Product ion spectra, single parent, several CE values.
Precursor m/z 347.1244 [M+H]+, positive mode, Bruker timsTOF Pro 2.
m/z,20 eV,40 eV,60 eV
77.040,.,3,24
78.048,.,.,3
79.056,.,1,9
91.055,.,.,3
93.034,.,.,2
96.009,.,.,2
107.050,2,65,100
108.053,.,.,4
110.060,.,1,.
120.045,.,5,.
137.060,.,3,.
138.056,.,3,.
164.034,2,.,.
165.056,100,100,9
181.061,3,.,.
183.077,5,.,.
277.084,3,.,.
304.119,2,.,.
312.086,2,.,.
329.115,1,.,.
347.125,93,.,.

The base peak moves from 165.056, C9H9O3+, at the lowest energy to 107.050, C7H7O+, at the highest.
1. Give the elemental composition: C17H18N2O6
2. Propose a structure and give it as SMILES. O=C(O)COc1cccc(CNC(=O)c2ncoc2C2CCCO2)c1
